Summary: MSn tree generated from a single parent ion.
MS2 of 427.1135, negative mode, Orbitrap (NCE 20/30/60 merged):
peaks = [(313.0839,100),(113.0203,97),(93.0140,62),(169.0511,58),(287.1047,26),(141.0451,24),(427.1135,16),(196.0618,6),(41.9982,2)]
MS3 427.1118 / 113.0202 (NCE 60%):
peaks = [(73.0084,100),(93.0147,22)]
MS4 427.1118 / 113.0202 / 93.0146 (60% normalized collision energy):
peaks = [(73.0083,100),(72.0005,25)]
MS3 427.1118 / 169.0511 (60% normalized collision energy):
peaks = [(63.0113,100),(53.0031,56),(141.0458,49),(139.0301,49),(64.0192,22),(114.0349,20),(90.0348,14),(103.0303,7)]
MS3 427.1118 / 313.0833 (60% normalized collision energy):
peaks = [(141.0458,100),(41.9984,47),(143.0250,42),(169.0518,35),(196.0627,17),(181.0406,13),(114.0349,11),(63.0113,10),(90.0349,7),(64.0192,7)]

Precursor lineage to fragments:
C23H13F2N6O-, minus C17H10N6O gives C6H3F2-, minus FH gives C6H2F-
Which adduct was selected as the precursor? [M-H]-. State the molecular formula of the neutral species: C23H14F2N6O. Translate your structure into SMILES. O=C(Nc1cccc(-c2ccc3nnc(-c4ccncc4)n3n2)c1)c1c(F)cccc1F.
